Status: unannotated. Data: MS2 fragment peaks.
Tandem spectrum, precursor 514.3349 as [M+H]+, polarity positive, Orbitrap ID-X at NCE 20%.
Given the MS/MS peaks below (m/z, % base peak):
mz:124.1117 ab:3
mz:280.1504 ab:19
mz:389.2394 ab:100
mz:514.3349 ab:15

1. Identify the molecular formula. C29H41F2N5O
2. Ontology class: Tropane alkaloids
3. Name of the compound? Maraviroc
4. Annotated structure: Cc1nnc(C(C)C)n1C1CC2CCC(C1)N2CCC(NC(=O)C1CCC(F)(F)CC1)c1ccccc1
